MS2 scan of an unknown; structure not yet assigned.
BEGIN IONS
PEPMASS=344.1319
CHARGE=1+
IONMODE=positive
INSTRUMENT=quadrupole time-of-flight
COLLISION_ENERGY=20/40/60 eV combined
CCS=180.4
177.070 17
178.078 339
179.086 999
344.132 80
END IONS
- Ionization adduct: [M+H]+
- What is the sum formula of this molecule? C19H21NO3S
- Inferred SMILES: CCCS(=O)(=O)CC(=O)N1Cc2ccccc2-c2ccccc2C1
